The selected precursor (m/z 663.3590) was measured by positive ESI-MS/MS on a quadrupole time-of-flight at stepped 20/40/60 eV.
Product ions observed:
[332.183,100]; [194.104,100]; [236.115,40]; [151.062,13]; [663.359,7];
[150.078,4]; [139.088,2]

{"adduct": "[2M+H]+", "formula": "C15H21N7O2", "smiles": "Cc1n[nH]c(C)c1C1COCCN1C(=O)c1nc2n(n1)CCCN2"}
